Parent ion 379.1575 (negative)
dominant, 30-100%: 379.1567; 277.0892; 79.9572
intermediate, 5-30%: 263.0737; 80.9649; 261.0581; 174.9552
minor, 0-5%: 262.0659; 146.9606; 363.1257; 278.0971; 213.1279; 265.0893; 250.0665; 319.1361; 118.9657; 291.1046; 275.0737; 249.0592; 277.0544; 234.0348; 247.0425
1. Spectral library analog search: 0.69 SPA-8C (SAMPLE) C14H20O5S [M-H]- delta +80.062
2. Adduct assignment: [M-H]-
3. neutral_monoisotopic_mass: 380.1657
4. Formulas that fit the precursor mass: C13H22F6N4O2 (+0.2 ppm), C20H28O5S (-2.5 ppm), C18H22F2N4O3 (-3.2 ppm); 45 CHNOPSFCl formulas within 5 ppm
5. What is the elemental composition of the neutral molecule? C20H28O5S
6. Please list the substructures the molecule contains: carboxylic acid; sulfonic acid; benzene ring
7. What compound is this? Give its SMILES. c1c2c(cc(C(C)C)c1S(=O)(=O)O)CCC1C(C)(C(=O)O)CCCC21C
8. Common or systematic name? Ecabet
9. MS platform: Orbitrap ID-X, MSn scans merged into one pseudo-MS2
10. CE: NCE 20/40/60/75 merged
